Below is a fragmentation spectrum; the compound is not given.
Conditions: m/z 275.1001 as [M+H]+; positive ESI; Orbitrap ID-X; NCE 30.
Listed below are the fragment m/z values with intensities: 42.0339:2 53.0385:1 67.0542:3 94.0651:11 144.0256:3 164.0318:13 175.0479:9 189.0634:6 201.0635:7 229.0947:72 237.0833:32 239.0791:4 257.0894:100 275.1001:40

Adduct [M+H]+ -> M = 275.1001 - 1.0073 = 274.0928 Da
15 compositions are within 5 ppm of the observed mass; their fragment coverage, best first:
C12H13F3N2O2 -0.3 ppm, 86%
C10H10N8O2 +0.6 ppm, 85%
C7H19N2O7P -0.6 ppm, 81%
C8H19ClN2O6 -1.2 ppm, 68%
Top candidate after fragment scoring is C12H13F3N2O2 at -0.3 ppm with RDBE 6.
Diagnostic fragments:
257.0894 C12H12F3N2O+, loss of water (H2O)
237.0833 C12H11F2N2O+, loss of FH3O
229.0947 C11H12F3N2+, loss of formic acid (or H2O + CO) (CH2O2)
175.0479 C7H6F3N2+, loss of C5H8O2
94.0651 C6H8N+, loss of C6H6F3NO2
Confirmed: O=C(O)C1CCCN(c2ncccc2C(F)(F)F)C1 (C12H13F3N2O2).
